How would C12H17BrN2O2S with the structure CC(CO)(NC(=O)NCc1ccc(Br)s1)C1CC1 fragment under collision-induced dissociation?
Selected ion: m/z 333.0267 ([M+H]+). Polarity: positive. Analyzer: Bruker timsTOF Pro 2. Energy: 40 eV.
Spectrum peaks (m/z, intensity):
174.9218 100
81.0700 28
96.0028 18
79.0544 10
112.0230 7
86.0970 3
73.0405 2
CCS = 164.3
